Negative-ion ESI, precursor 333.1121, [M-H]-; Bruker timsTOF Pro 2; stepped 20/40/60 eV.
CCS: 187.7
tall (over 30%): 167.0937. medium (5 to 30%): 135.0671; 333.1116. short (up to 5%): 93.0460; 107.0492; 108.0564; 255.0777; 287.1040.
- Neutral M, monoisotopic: 334.1197
- To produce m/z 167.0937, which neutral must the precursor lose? C9H7ClO
- What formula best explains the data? C16H19ClN4O2
- Anyone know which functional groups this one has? amide; methoxy; benzene ring; pyrrolidine; aryl chloride
- Structure, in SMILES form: COC1CN(C(=O)Cc2ccc(C)cc2Cl)CC1c1c[nH]nn1
